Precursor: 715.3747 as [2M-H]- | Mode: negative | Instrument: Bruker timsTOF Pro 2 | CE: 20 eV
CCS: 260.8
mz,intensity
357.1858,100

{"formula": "C18H23FN6O"}
